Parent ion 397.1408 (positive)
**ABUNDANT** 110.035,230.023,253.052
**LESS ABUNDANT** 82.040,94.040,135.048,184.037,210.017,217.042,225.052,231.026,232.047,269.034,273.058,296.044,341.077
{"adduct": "[M+H]+", "neutral_mass": "396.1322", "candidate_formulas": "C17H16F4N6O (+3.4 ppm), C15H21N6O5P (+6.1 ppm), C13H27F3N2O4S2 (-7.3 ppm); 164 CHNOPSFCl formulas within 10 ppm", "formula": "C17H16F4N6O", "rdbe": "11", "groups": "amide; benzene ring; pyrazole; trifluoromethyl; aryl fluoride", "smiles": "CC(C)(C)n1cc(NC(=O)c2nnn(-c3ccc(F)cc3)c2C(F)(F)F)cn1", "name": "N-(1-tert-butyl-1H-pyrazol-4-yl)-1-(4-fluorophenyl)-5-(trifluoromethyl)-1H-1,2,3-triazole-4-carboxamide", "instrument": "Bruker timsTOF Pro 2", "collision_energy": "40 eV", "ccs": "197.2"}
